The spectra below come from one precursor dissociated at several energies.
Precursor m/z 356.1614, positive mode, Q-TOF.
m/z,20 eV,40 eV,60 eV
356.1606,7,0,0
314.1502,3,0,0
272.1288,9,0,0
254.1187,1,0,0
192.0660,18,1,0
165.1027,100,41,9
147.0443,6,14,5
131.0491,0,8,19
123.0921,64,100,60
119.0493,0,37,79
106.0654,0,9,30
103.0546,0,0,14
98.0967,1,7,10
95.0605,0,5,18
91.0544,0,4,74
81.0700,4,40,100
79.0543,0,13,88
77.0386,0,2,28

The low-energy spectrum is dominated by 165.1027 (C9H13N2O+), the high-energy spectrum by 81.0700 (C6H9+).
adduct	[M+H]+
fragments	192.0660 C10H10NO3+; 165.1027 C9H13N2O+; 147.0443 C9H7O2+; 131.0491 C9H7O+; 123.0921 C7H11N2+; 119.0493 C8H7O+; 106.0654 C7H8N+; 103.0546 C8H7+
formula	C19H21N3O4
smiles	n1c(C2(NC(=O)C3Cc4ccccc4C(=O)O3)CCCCC2)noc1C
